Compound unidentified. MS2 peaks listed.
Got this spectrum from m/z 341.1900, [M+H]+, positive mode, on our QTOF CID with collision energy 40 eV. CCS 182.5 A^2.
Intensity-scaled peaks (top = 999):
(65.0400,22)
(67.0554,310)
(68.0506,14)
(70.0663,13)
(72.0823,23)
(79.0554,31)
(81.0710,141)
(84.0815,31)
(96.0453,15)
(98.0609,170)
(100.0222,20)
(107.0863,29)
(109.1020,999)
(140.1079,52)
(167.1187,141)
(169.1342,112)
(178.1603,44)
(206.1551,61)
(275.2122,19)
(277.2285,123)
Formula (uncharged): C17H28N2O3S. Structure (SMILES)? N1(C(=O)C2CCN(S(=O)(=O)CC34CCC(CC3)C4)C2)CCCC1.
